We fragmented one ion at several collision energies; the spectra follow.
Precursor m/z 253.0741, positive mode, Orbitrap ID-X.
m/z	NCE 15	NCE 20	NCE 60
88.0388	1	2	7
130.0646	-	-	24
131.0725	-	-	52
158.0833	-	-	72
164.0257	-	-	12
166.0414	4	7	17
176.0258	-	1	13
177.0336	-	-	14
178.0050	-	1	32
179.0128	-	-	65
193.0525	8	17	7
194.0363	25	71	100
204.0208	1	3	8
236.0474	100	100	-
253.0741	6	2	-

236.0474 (C12H11ClNO2+) dominates at low energy and 194.0363 (C10H9ClNO+) at high energy.
Adduct: [M+H]+
Fragments: 236.0474 C12H11ClNO2+, 194.0363 C10H9ClNO+, 193.0525 C10H10ClN2+, 177.0336 C10H8ClN+, 176.0258 C10H7ClN+, 166.0414 C9H9ClN+, 164.0257 C9H7ClN+, 158.0833 C10H10N2+
Formula: C12H13ClN2O2
Smiles: COC(=O)C(N)Cc1c[nH]c2c(Cl)cccc12
